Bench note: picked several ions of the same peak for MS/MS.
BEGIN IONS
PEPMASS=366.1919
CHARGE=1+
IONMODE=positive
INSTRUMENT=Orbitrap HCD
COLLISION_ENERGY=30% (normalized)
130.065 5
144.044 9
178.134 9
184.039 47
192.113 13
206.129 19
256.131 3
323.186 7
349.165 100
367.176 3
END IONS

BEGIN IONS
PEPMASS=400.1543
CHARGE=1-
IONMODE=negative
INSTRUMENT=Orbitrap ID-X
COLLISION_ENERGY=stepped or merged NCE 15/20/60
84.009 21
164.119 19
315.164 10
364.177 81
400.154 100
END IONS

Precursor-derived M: 365.1846 from 366.1919 as [M+H]+; 365.1849 from 400.1543 as [M+Cl]-.
Formula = C20H23N5O2
Fragments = from the [M+H]+ precursor, 349.165 C20H21N4O2+, 206.129 C11H16N3O+, 192.113 C10H14N3O+, 184.039 C11H6NO2+, 144.044 C9H6NO+
Smiles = Cc1cc(C2CCCN(C(=O)Cn3cc(C(N)=O)c4ccccc43)C2)n[nH]1
